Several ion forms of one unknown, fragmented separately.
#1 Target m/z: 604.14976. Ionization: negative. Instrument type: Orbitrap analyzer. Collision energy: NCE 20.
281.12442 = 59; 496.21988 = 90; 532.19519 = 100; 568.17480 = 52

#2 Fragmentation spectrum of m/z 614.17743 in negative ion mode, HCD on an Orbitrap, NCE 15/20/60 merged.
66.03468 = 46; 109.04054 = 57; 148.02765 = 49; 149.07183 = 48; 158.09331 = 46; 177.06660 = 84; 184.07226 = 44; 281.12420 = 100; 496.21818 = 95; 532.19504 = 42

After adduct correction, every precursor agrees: 569.1804 from 604.14976 as [M+Cl]-, 569.1792 from 614.17743 as [M+HCOO]-.
Suggest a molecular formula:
C25H33Cl2N5O6
Fragment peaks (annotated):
from the [M+HCOO]- precursor, 532.19504 C25H31ClN5O6-, 496.21818 C25H30N5O6-
Structure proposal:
CCC1NC(=O)C2C(Cl)C(Cl)CN2C(=O)C(CC)NC(=O)CC(c2ccccc2)NC(=O)C(CO)NC1=O
Structure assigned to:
actinc
Known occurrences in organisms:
Aster tataricus
